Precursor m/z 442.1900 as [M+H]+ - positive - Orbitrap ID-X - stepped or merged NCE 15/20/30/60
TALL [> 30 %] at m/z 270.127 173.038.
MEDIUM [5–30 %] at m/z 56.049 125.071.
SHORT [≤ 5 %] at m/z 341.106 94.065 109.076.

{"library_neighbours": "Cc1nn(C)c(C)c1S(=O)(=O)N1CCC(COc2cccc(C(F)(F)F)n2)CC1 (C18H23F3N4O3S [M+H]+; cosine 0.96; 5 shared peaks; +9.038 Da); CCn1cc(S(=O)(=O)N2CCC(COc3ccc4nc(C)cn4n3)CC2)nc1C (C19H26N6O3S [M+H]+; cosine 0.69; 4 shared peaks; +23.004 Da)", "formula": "C22H27N5O3S", "smiles": "Cc1nn(C)c(C)c1S(=O)(=O)N1CCC(COc2cc(-c3ccccc3)ncn2)CC1"}
